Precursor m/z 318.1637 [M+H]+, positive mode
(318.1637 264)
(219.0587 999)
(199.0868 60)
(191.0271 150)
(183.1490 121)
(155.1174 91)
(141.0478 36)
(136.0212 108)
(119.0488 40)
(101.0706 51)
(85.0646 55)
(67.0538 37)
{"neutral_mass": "317.1562", "formula": "C17H23N3OS", "fragments": "219.0587 C11H11N2OS+; 191.0271 C9H7N2OS+; 67.0538 C5H7+", "smiles": "CCc1nc(-n2cccc2)sc1C(=O)NC1CCC(C)CC1", "name": "4-ETHYL-N-(4-METHYLCYCLOHEXYL)-2-(1H-PYRROL-1-YL)-1,3-THIAZOLE-5-CARBOXAMIDE", "instrument": "Orbitrap ID-X", "collision_energy": "30% (normalized)"}
